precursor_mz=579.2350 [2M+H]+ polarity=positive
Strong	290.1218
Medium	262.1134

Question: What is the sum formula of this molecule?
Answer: C11H14F3N5O
Question: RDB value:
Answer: 6
Question: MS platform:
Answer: Bruker timsTOF Pro 2
Question: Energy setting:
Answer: 20 eV
Question: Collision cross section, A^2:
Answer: 225.6
